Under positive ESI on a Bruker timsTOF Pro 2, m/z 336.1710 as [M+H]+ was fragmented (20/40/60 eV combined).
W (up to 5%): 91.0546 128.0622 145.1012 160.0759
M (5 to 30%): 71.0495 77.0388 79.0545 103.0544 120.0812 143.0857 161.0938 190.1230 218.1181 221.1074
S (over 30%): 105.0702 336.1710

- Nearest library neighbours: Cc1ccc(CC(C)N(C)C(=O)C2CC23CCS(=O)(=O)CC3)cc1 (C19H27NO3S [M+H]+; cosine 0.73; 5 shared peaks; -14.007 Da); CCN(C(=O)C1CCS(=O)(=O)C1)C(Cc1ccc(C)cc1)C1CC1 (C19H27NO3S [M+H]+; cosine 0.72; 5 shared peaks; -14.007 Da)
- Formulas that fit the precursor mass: C20H21N3O2 (+1.0 ppm), C13H26N3O5P (+8.1 ppm), C18H20F3N3 (+8.3 ppm), C11H24F3N3O5 (-9.2 ppm); 37 CHNOPSFCl formulas within 10 ppm
- Molecular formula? C20H21N3O2
- Fragment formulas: 221.1074 C15H13N2+; 218.1181 C13H16NO2+; 190.1230 C12H16NO+; 120.0812 C8H10N+; 105.0702 C8H9+; 103.0544 C8H7+; 79.0545 C6H7+; 77.0388 C6H5+
- Can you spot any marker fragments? 91.0546 = benzyl/tropylium, 77.0388 = phenyl
- What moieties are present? amide; benzene ring; imidazole
- 2D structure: O=C(NCc1cccc(Cn2cnc3ccccc32)c1)C1CCCO1
